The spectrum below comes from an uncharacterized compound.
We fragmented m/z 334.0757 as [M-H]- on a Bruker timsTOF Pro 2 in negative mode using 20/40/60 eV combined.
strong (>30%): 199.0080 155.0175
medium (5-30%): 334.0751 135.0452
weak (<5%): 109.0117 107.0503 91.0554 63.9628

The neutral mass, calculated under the [M-H]- assumption, is 334.0757 + 1.0073 = 335.0830 Da.
Taking C16H17NO5S from the 78 candidates at 10 ppm (+0.7 ppm error, RDBE 9).
Explained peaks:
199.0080 C8H7O4S-, loss of C8H9NO
155.0175 C7H7O2S-, loss of C9H9NO3
135.0452 C8H7O2-, loss of C8H9NO3S
These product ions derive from CCc1ccc(O)c(NS(=O)(=O)c2ccc(C)c(C(=O)O)c2)c1, molecular formula C16H17NO5S.
